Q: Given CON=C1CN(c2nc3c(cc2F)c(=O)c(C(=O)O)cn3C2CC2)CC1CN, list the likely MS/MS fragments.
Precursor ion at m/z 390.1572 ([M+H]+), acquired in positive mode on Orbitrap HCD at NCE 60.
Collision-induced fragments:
strong (>30%): 56.0494 83.0601 232.0879
medium (5-30%): 95.0602 175.0665 192.0566 204.0566 216.0566 217.0645 217.1008 218.0724 224.0696 225.0768 230.0722 238.0970 244.0757 251.0923 265.1079 276.0776 313.1330
